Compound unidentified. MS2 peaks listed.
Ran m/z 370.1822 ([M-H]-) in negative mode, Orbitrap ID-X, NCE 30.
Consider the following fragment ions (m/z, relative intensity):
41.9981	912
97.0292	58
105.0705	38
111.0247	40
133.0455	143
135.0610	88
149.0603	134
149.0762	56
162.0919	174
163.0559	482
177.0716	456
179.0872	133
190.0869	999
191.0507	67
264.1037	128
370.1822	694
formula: C22H26FNO3
groups: amide, alcohol, benzene ring, aryl fluoride
smiles: Cc1cc(C)cc(C(O)CNC(=O)C2(c3ccc(F)cc3)CCOCC2)c1
